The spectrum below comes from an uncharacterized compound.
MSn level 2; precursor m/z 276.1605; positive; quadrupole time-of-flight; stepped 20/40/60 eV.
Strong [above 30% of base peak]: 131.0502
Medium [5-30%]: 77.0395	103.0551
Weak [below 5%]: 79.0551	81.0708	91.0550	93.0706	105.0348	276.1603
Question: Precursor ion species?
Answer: [M+H]+
Question: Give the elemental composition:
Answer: C16H21NO3
Question: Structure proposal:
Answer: OCCC1(NCc2cc3ccccc3o2)CCOCC1
